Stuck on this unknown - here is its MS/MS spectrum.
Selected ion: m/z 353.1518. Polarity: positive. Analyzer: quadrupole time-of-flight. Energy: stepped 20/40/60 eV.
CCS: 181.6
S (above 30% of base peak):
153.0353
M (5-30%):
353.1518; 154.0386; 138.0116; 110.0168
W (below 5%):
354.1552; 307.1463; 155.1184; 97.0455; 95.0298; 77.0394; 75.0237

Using [M+H]+, the arithmetic 353.1518 - 1.0073 gives 352.1445 Da for M.
68 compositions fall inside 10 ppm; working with C17H21FN2O5 (+3.0 ppm; RDBE 8).
Subformula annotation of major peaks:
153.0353 C8H6FO2+, loss of C9H16N2O3
138.0116 C7H3FO2+, loss of C10H19N2O3
110.0168 C6H3FO+, loss of C11H19N2O4
95.0298 C6H4F+, loss of C11H18N2O5
We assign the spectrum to 3-[4-(2-fluoro-6-methoxybenzoyl)piperazin-1-yl]oxolane-3-carboxylic acid, formula C17H21FN2O5, SMILES COc1cccc(F)c1C(=O)N1CCN(C2(C(=O)O)CCOC2)CC1.
